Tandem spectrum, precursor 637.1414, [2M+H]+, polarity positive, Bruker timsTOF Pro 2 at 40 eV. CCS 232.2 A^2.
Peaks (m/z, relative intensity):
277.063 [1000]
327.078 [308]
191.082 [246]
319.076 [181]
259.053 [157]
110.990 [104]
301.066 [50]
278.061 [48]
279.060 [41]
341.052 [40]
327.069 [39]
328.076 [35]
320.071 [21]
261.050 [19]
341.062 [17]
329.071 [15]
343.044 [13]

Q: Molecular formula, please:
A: C15H14N2O4S
Q: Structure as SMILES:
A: c1c(NC(=O)c2cccs2)c(NC(C)=O)cc2c1OCCO2
